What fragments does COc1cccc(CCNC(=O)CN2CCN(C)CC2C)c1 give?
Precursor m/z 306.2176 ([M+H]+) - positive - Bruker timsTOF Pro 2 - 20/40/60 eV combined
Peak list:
306.218 (100, C17H28N3O2+), 127.123 (70, C7H15N2+), 112.100 (61, C6H12N2+), 84.081 (19, C5H10N+), 70.065 (16, C4H8N+), 97.076 (11, C5H9N2+), 135.081 (4, C9H11O+), 111.092 (2, C6H11N2+)
Collision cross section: 167.4
